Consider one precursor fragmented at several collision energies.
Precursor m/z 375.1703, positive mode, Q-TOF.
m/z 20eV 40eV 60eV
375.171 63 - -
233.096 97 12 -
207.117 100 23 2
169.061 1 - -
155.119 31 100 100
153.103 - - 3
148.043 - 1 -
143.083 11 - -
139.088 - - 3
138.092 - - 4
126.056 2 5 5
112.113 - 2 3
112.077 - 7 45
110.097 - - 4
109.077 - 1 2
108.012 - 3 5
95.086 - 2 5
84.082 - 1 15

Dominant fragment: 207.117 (C8H19N2O2S+) at low energy, 155.119 (C8H15N2O+) at high energy.
Which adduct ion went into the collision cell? [M+H]+. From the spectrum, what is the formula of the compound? C15H26N4O5S. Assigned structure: CS(=O)(=O)NCCC1CCCCN1C(=O)NCCN1C(=O)CCC1=O.
